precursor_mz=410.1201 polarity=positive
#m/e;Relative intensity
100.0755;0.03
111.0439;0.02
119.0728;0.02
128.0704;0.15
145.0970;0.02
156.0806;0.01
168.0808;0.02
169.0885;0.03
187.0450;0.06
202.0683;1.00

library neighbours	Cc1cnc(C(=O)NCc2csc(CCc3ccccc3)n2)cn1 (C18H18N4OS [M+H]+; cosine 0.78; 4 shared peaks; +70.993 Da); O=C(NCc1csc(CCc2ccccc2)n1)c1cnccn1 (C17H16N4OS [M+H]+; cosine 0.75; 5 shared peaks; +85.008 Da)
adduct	[M+H]+
candidate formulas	C14H19F3N5O4P (+0.4 ppm), C18H23N3O4S2 (-0.4 ppm), C12H20ClF4N5O4 (-2.9 ppm), C18H26ClF2NOS2 (+3.9 ppm); 91 CHNOPSFCl formulas within 5 ppm
formula	C18H23N3O4S2
fragments	128.0704 C6H10NO2+; 100.0755 C5H10NO+
smiles	CC(NC(=O)CCCCC(N)=O)c1ccccc1NS(=O)(=O)c1cccs1
instrument	Orbitrap ID-X
collision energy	NCE 30%
